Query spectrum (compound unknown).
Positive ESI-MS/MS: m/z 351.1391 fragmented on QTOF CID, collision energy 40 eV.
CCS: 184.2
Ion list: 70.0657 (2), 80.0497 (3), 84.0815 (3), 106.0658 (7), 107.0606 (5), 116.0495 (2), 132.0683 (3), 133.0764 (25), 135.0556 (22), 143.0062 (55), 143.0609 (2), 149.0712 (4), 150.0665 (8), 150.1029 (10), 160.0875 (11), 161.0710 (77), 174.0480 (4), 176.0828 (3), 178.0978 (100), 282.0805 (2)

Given [M+H]+, one obtains M = 351.1391 - 1.0073 = 350.1318 Da.
For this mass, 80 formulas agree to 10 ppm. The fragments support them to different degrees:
C17H20ClFN4O +2.4 ppm, 100%
C16H20FN4O2P +2.9 ppm, 100%
C15H16F2N6O2 +4.4 ppm, 100%
NOTE: C17H20ClFN4O and C15H16F2N6O2 tie on coverage -> reporting C17H20ClFN4O (+2.4 ppm, RDBE 9)
Assigned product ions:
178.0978 C9H12N3O+, loss of C8H9ClFN
161.0710 C9H9N2O+, loss of C8H12ClFN2
143.0062 C7H5ClF+, loss of C10H16N4O
135.0556 C7H7N2O+, loss of C10H14ClFN2
133.0764 C8H9N2+, loss of C9H12ClFN2O
Substructures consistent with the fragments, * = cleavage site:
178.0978 *C(=O)c1cn[nH]c1C1CCCCN1
143.0062 *Cc1ccc(Cl)c(F)c1
The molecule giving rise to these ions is CN(Cc1ccc(Cl)c(F)c1)C(=O)c1cn[nH]c1C1CCCCN1 (C17H20ClFN4O).
